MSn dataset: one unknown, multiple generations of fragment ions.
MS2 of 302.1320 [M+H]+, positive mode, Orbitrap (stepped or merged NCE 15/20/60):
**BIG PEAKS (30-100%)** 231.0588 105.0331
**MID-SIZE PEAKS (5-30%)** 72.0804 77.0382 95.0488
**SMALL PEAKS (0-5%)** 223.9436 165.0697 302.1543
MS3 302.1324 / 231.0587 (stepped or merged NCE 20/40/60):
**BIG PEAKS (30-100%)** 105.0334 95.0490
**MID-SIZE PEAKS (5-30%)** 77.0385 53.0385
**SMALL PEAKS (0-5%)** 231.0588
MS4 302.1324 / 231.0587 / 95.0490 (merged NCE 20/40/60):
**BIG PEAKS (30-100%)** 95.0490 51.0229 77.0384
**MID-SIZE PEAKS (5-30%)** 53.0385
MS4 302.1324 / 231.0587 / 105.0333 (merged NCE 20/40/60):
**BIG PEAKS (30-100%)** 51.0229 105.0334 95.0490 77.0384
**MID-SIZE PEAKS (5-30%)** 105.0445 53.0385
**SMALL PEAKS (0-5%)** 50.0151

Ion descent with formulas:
C16H20N3OS+, minus C4H9N gives C12H11N2OS+, minus C5H6N2S gives C7H5O+
{"formula": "C16H19N3OS", "smiles": "Cc1nc(NC(=O)c2ccccc2)sc1CN1CCCC1"}
